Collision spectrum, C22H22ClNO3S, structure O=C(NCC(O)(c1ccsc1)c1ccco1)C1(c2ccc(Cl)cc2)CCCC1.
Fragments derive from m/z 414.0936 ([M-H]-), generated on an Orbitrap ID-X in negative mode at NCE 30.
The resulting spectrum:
strong (>30%): 165.9959 177.0467 346.0663
medium (5-30%): 126.9948 150.0188 175.0311 179.0626 330.0893
